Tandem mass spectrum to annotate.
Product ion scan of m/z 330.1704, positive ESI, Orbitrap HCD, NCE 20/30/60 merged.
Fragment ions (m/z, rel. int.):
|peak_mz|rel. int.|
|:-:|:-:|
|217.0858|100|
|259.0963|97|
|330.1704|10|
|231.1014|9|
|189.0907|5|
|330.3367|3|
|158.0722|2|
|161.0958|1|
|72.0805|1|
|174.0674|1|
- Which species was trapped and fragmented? [M+H]+
- Neutral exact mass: 329.1627
- Which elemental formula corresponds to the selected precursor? C19H24NO4+
- Can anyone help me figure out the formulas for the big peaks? 259.0963 C15H15O4+, 231.1014 C14H15O3+, 217.0858 C13H13O3+
- The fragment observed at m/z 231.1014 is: C14H15O3+
- Neutral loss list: C4H9N (pyrrolidine) to 259.0963
- Elemental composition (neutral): C19H23NO4
- DBE: 9
- Notes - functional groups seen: amide, methoxy, benzene ring, pyrrolidine
- Output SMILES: COc1ccc2c(C)c(CCC(=O)N3CCCC3)c(=O)oc2c1C
- Known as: EiM17-00338
